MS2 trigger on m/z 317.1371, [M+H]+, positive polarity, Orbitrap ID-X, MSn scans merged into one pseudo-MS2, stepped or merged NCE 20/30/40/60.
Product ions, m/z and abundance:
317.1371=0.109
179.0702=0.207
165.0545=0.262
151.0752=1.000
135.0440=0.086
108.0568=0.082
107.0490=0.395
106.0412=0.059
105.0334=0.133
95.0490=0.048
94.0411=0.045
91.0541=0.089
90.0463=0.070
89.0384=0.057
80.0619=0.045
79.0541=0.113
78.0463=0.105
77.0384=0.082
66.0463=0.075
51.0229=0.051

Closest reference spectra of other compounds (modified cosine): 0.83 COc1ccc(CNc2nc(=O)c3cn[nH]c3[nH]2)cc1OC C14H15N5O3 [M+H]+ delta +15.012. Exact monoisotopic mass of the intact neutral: 316.1311. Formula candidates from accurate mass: C11H23ClF2N4S (-0.6 ppm), C10H24N2O7S (-1.9 ppm), C16H22F2O2S (-3.3 ppm), C18H20O5 (-4.0 ppm), C13H24Cl2F2N2 (+4.3 ppm); 24 CHNOPSFCl formulas within 5 ppm. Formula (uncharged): C18H20O5. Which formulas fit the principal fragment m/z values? 179.0702 C10H11O3+; 165.0545 C9H9O3+; 151.0752 C9H11O2+; 107.0490 C7H7O+; 105.0334 C7H5O+; 91.0541 C7H7+; 79.0541 C6H7+; 78.0463 C6H6+. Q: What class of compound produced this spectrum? Phenylpropanoids and polyketides > Stilbenes. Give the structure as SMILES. C(C(=O)c1ccc(OC)c(OC)c1)c1ccc(OC)c(OC)c1.
